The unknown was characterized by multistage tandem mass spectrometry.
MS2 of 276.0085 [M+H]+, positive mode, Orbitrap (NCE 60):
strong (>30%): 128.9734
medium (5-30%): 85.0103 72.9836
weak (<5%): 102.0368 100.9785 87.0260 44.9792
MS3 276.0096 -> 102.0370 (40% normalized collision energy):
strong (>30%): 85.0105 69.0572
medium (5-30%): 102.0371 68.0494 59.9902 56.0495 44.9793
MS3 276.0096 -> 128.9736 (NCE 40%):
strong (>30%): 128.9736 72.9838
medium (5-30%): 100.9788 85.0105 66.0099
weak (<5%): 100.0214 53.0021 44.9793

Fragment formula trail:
C10H11ClNO4S+ -(C6H3ClO4)-> C4H8NS+
C10H11ClNO4S+ -(C5H9NO2S)-> C5H2ClO2+
1. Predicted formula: C10H10ClNO4S
2. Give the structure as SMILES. O=C(NC1(C(=O)O)CCSC1)c1ccc(Cl)o1
